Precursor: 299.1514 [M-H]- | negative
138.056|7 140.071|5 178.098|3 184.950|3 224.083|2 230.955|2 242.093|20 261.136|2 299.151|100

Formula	C16H20N4O2
Fragments	242.093 C13H12N3O2-, 140.071 C7H10NO2-, 138.056 C7H8NO2-
Smiles	CCN1CC(C(=O)NCc2nc3ccccc3n2C)CC1=O
Instrument	Orbitrap ID-X
Collision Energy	20% (normalized)
